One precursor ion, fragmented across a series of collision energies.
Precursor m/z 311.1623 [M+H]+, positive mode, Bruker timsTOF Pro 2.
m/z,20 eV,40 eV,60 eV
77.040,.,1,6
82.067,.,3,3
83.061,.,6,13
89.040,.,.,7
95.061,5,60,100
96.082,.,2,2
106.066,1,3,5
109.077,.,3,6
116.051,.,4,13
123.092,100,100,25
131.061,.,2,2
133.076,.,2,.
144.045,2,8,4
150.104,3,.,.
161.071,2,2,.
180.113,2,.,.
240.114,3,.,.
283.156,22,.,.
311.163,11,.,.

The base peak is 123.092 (C7H11N2+) when the collision energy is low and 95.061 (C5H7N2+) when it is high.
Fragments	123.092 C7H11N2+; 95.061 C5H7N2+; 83.061 C4H7N2+
Formula	C16H18N6O
Smiles	Cc1cc(CC(C)NC(=O)c2cn(-c3ccccc3)nn2)n[nH]1
